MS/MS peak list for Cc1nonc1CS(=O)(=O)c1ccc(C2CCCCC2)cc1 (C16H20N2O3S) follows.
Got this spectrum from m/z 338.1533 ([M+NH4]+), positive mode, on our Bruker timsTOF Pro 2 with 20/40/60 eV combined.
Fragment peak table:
Abundant (over 30%): 239.050 321.128
Less abundant (5 to 30%): 91.055 117.071 125.007 159.118 184.019 187.124 207.085 223.079 264.106
Low abundance (up to 5%): 83.086 97.011 104.063 105.071 131.086 139.023 173.133 182.028 338.154
CCS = 192.4
